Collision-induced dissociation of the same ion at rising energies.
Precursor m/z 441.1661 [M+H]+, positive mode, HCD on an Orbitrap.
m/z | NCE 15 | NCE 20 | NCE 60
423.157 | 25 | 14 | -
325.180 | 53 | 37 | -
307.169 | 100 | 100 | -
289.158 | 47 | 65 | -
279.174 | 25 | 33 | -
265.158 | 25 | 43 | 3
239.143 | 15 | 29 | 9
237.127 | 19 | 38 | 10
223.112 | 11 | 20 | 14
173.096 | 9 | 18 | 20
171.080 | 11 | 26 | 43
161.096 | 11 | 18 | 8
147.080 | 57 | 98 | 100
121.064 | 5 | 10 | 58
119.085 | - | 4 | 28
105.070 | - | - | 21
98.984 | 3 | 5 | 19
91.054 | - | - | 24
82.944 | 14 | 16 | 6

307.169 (C21H23O2+) rules the low-energy spectrum, and 147.080 (C10H11O+) rules the high-energy one.
Formula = C21H29O8P
Name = Prednisolone phosphate
Smiles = C1CC2C3CCC4=CC(=O)C=CC4(C)C3C(O)CC2(C)C1(O)C(=O)COP(=O)(O)O
